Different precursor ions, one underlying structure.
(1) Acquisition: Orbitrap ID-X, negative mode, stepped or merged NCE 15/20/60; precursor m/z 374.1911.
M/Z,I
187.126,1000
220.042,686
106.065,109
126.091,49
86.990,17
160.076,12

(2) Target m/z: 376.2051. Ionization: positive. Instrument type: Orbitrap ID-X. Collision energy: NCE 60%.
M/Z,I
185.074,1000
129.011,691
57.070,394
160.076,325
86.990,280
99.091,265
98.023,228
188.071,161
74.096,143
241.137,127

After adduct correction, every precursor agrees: 375.1984 from 374.1911 as [M-H]-; 375.1978 from 376.2051 as [M+H]+.
1. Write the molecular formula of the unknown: C20H29N3O2S
2. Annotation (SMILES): CCCCN=C1SC(CC(=O)Nc2cccc(C)c2)C(=O)N1CCCC
